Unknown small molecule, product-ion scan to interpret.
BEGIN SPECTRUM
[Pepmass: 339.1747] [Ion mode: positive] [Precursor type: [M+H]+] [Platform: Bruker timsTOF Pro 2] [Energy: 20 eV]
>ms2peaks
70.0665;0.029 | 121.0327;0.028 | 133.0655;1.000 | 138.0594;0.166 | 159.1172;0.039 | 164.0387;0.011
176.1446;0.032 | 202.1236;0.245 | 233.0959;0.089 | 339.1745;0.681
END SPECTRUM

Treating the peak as [M+H]+ leaves a neutral of 339.1747 - 1.0073 = 338.1674 Da.
Taking C17H26N2O3S from the 42 candidates at 10 ppm (+3.0 ppm error, RDBE 6).
Top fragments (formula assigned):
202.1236 C13H16NO+, loss of C4H11NO2S
176.1446 C12H18N+, loss of C5H9NO3S
159.1172 C12H15+, loss of C5H12N2O3S
138.0594 C4H12NO2S+, loss of C13H15NO
Product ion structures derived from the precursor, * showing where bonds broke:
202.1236 *C(=O)N1CCCC1c1cccc(C)c1C
176.1446 *N1CCCC1c1cccc(C)c1C
159.1172 *CCCC(*)c1cccc(C)c1C
138.0594 *NCCCS(C)(=O)=O
Output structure Cc1cccc(C2CCCN2C(=O)NCCCS(C)(=O)=O)c1C, formula C17H26N2O3S.
